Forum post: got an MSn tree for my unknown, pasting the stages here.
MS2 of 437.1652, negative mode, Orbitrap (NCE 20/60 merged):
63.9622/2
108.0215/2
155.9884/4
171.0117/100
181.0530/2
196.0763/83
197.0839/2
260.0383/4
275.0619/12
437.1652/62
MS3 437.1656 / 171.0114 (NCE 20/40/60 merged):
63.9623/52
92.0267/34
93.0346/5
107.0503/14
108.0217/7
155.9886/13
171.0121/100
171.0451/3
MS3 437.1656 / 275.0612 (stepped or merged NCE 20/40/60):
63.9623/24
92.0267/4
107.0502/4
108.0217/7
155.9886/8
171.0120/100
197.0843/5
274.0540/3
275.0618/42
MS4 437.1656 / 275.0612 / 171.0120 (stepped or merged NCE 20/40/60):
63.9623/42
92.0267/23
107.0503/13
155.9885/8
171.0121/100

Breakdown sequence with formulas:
C23H25N4O3S-, minus C16H18N4 gives C7H7O3S-
Q: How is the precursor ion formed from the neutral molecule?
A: [M-H]-
Q: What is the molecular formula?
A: C23H26N4O3S
Q: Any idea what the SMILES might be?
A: O=S(=O)(Nc1ccc(CN2CCN(c3ccccn3)CC2)cc1)c1ccc(OC)cc1
